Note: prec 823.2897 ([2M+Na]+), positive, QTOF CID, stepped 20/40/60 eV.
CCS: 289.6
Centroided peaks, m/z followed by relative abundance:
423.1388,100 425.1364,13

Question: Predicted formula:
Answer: C18H28N2O4S2
